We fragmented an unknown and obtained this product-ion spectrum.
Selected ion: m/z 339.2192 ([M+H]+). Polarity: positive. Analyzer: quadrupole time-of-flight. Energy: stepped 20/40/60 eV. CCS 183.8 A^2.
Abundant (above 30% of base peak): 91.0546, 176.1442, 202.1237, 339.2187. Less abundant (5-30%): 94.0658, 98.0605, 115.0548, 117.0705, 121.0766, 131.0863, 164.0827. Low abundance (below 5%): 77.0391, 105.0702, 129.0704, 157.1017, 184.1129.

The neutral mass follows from [M+H]+ as 339.2192 - 1.0073 = 338.2119 Da.
Within 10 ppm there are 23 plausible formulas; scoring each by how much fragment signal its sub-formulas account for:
C17H27FN4O2 +0.4 ppm, 98%
C18H31N2O2P -1.2 ppm, 95%
C20H26N4O +3.7 ppm, 100%
C17H30N4OS -6.2 ppm, 98%
C13H23FN10 +8.3 ppm, 66%
Top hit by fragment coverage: C20H26N4O [+3.7 ppm, RDBE 10]
Fragment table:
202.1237 C13H16NO+, loss of C7H11N3
176.1442 C12H18N+, loss of C8H9N3O
121.0766 C7H9N2+, loss of C13H18N2O
117.0705 C9H9+, loss of C11H18N4O
91.0546 C7H7+, loss of C13H20N4O; benzyl/tropylium
Structural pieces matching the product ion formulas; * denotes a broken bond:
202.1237 *C(=O)N1CCCC1CCc1ccccc1
176.1442 *N1CCCC1CCc1ccccc1
121.0766 *C1CCc2[nH]ncc2C1
117.0705 *C(*)CCc1ccccc1
Answer: C20H26N4O, O=C(NC1CCc2[nH]ncc2C1)N1CCCC1CCc1ccccc1
